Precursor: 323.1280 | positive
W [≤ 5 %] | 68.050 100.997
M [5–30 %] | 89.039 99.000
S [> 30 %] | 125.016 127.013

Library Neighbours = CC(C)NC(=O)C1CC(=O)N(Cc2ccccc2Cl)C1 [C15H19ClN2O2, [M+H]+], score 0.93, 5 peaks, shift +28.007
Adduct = [M+H]+
Candidate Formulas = C7H21Cl2FN8O (+2.4 ppm), C8H18F4N6OS (+2.6 ppm), C15H19ClN4O2 (+3.3 ppm); 59 CHNOPSFCl formulas within 10 ppm
Formula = C15H19ClN4O2
Precursor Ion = C15H20ClN4O2+
Fragments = 125.016 C7H6Cl+; 89.039 C7H5+
Smiles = n1(C)cc(CN(CCCC(=O)O)Cc2ccc(Cl)cc2)nn1
Instrument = Bruker timsTOF Pro 2
Collision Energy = 60 eV
Ccs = 173.2
